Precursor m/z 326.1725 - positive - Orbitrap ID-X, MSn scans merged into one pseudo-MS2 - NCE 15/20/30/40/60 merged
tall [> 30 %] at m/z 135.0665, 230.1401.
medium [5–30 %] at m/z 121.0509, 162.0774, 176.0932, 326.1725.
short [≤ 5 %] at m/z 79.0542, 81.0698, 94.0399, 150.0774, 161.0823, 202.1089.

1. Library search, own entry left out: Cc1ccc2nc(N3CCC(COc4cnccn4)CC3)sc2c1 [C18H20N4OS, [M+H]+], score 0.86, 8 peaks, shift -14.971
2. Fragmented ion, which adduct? [M+H]+
3. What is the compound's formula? C16H19N7O
4. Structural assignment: n12ccnc(N3CCCC(COc4ncccn4)C3)c1nnc2C
